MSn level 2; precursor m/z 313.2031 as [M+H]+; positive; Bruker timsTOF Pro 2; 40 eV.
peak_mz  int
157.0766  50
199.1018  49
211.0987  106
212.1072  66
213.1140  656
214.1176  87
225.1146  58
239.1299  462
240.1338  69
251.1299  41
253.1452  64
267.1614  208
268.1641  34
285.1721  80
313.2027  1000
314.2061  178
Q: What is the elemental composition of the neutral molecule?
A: C18H24N4O
Q: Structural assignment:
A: n1cnc(N(C)c2ccccc2)cc1N1CCC(COCC)C1
